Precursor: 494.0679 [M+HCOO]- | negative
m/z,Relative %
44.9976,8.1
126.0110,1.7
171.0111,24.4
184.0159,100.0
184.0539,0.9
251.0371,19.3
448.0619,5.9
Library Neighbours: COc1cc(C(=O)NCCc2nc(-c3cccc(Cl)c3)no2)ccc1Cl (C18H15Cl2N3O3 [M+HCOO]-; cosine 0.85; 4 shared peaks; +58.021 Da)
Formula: C21H20ClNO6S
Precursor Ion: C22H21ClNO8S-
Fragments: 448.0619 C21H19ClNO6S-
Neutral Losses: CH2O2 (formic acid from the adduct) to 448.0619
Rdbe: 12
Smiles: COc1ccc(S(=O)(=O)C(CNC(=O)COc2ccc(Cl)cc2)c2ccco2)cc1
Instrument: Orbitrap ID-X
Collision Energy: NCE 15
